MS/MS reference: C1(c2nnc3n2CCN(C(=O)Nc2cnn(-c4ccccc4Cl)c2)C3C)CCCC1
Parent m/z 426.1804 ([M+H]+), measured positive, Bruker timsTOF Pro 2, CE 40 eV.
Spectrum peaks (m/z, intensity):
mz 70.066 intens 0.033 [C4H8N+]; mz 138.103 intens 0.058 [C7H12N3+]; mz 164.118 intens 0.468 [C9H14N3+]; mz 205.145 intens 0.031 [C11H17N4+]; mz 207.161 intens 1.000 [C11H19N4+]; mz 220.027 intens 0.051 [C10H7ClN3O+]; mz 233.140 intens 0.101 [C12H17N4O+]; mz 426.181 intens 0.140 [C21H25ClN7O+]
Ion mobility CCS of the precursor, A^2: 203.1
